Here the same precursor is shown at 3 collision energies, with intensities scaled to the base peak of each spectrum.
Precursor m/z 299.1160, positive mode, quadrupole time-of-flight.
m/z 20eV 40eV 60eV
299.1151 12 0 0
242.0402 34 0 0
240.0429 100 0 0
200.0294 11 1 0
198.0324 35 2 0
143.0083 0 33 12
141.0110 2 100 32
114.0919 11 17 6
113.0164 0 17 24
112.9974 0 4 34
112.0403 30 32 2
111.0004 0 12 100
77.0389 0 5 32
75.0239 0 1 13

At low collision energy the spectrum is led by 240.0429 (C11H11ClNO3+); at high energy, 111.0004 (C6H4Cl+) takes over.
Adduct	[M+H]+
Formula	C14H19ClN2O3
Smiles	CCCNC(=O)CCNC(=O)COc1ccc(Cl)cc1
Name	3-[2-(4-chlorophenoxy)acetamido]-N-propylpropanamide
